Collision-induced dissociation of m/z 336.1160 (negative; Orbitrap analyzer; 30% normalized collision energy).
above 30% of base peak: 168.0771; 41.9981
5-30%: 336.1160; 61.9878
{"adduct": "[M-H]-", "candidate_formulas": "C16H17F2N3O3 (-1.5 ppm), C12H24N3O4PS (+2.3 ppm), C16H20ClF4N (+3.7 ppm), C9H22F3N5OS2 (+4.4 ppm); 33 CHNOPSFCl formulas within 5 ppm", "formula": "C16H17F2N3O3", "fragments": "168.0771 C7H10N3O2-; 41.9981 CNO-", "smiles": "O=C(CCc1cccc(F)c1F)N1CCCC(c2n[nH]c(=O)o2)C1"}
